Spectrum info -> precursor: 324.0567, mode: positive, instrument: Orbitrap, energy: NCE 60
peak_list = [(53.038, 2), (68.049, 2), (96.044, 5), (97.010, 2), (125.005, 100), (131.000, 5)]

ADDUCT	[M+H]+
FRAGMENTS	131.000 C4H4ClN2O+; 125.005 C6H5OS+; 96.044 C5H6NO+
FORMULA	C14H14ClN3O2S
RDBE	9
SMILES	Cc1csc(C(=O)N2CCC(Oc3ncc(Cl)cn3)C2)c1
